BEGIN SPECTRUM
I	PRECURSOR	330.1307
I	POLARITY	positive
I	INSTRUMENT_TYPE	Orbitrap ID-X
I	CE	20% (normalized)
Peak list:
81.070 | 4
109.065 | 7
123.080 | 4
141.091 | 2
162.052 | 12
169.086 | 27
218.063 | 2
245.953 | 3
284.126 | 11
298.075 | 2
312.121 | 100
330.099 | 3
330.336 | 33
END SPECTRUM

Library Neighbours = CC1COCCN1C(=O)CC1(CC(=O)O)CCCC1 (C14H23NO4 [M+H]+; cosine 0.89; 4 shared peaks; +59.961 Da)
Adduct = [M+H]+
Formula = C16H18F3NO3
Fragments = 312.121 C16H17F3NO2+; 284.126 C15H17F3NO+; 169.086 C9H13O3+; 162.052 C7H7F3N+; 123.080 C8H11O+; 109.065 C7H9O+; 81.070 C6H9+
